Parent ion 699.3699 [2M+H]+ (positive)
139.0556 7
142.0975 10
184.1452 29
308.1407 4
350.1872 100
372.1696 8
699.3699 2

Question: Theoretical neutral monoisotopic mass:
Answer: 349.1802
Question: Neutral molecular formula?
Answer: C18H24FN3O3
Question: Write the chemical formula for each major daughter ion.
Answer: 350.1872 C18H25FN3O3+; 184.1452 C9H18N3O+; 142.0975 C6H12N3O+
Question: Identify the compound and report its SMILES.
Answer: COc1ccc(F)cc1CC(=O)N1CCC2C(C1)NC(=O)N2C(C)C
Question: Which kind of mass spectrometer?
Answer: Bruker timsTOF Pro 2
Question: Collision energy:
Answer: stepped 20/40/60 eV
Question: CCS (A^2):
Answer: 244.0
